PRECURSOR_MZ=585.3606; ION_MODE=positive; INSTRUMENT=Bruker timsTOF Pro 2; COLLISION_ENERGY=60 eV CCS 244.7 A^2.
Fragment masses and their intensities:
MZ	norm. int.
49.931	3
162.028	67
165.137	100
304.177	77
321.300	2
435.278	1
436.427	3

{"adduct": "[2M+Na]+", "neutral_mass": "281.1852", "formula": "C13H23N5O2", "rdbe": "5", "smiles": "Cc1noc(CNC(=O)N2CCC(NC(C)C)CC2)n1"}
